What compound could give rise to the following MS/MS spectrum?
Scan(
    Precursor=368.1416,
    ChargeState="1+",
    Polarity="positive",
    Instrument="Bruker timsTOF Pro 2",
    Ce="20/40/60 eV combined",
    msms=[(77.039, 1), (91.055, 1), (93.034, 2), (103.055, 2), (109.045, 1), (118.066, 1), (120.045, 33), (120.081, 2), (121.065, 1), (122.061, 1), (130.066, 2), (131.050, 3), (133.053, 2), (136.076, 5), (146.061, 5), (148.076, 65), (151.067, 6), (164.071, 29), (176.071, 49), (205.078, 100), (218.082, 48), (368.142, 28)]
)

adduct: [M+H]+
neutral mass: 367.1332
precursor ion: C20H19FN3O3+
formula: C20H18FN3O3
smiles: C(CN1C(=O)C(C)Oc2ccccc21)c1nc(-c2ccc(C)c(F)c2)no1
